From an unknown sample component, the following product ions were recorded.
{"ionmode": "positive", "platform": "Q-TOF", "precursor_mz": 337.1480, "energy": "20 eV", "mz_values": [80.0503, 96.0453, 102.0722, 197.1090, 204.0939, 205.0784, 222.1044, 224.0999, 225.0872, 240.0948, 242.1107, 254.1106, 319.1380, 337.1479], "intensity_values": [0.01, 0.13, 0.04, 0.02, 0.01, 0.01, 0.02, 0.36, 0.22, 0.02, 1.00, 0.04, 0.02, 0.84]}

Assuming [M+H]+, what neutral mass results? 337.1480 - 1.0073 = 336.1407 Da.
Taking C16H18F2N4O2 from the 53 candidates at 10 ppm (+2.8 ppm error, RDBE 9).
Key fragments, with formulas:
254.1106 C12H14F2N3O+, loss of C4H5NO
242.1107 C11H14F2N3O+, loss of C5H5NO
224.0999 C11H12F2N3+, loss of C5H7NO2
102.0722 C5H9FN+, loss of C11H10FN3O2
Fragment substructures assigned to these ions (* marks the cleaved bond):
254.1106 *CN1CC(F)CC1CNC(=O)c1ccc(F)cn1
242.1107 *N1CC(F)CC1CNC(=O)c1ccc(F)cn1
In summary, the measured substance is Cc1oncc1CN1CC(F)CC1CNC(=O)c1ccc(F)cn1, of composition C16H18F2N4O2.
